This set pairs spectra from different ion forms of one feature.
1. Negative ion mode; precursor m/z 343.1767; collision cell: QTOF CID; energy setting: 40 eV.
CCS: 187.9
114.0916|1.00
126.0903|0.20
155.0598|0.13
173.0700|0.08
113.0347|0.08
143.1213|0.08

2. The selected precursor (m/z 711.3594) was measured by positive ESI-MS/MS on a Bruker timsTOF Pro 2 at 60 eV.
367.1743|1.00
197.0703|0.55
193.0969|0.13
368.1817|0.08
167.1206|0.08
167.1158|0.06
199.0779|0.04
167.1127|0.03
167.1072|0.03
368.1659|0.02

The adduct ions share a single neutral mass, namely 344.1840 from 343.1767 as [M-H]-; 344.1851 from 711.3594 as [2M+Na]+.
{"formula": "C18H24N4O3", "fragments": "from the [2M+Na]+ precursor, 367.1743 C18H24N4NaO3+; 167.1158 C7H16N2NaO+", "smiles": "CCC(C)NC(=O)CCNC(=O)NCc1cc(-c2ccccc2)no1", "name": "N-(butan-2-yl)-3-({[(3-phenyl-1,2-oxazol-5-yl)methyl]carbamoyl}amino)propanamide"}
